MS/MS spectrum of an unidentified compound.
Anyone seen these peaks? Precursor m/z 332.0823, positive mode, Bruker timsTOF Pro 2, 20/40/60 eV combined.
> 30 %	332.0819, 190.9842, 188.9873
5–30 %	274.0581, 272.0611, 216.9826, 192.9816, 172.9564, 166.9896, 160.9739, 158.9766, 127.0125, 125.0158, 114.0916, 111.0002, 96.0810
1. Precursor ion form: [M+H]+
2. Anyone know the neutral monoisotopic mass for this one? 331.0742
3. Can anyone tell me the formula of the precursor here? C15H20Cl2NO3+
4. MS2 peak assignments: 272.0611 C13H16Cl2NO+, 188.9873 C8H7Cl2O+, 125.0158 C7H6Cl+
5. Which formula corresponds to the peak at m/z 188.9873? C8H7Cl2O+
6. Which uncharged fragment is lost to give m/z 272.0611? C2H4O2
7. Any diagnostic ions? 125.0158 = chlorobenzyl
8. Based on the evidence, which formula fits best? C15H19Cl2NO3
9. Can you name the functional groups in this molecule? ester, alcohol, methoxy, tertiary amine, benzene ring, piperidine, aryl chloride
10. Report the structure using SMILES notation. C1CN(C(C(=O)OC)c2cccc(Cl)c2Cl)CCC1CO
